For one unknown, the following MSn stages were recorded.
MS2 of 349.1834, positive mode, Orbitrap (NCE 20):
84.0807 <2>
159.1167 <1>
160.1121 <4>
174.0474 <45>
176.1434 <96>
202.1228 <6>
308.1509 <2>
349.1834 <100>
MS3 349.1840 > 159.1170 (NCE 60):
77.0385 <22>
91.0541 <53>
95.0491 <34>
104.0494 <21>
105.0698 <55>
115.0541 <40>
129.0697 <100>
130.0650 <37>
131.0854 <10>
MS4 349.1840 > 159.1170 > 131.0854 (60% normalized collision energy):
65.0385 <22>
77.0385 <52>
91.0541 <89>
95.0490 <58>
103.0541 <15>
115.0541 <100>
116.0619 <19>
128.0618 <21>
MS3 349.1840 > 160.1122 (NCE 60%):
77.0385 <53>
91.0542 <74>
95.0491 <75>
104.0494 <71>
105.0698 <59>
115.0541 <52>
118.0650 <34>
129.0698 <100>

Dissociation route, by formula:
C18H23F2N4O+ -(C6H8F2N4O)-> C12H15+ -(C2H4)-> C10H11+
C18H23F2N4O+ -(C7H9F2N3O)-> C11H14N+
adduct: [M+H]+
formula: C18H22F2N4O
smiles: Cc1ccccc1C1CCN(C(=O)Nc2ccn(CC(F)F)n2)CC1
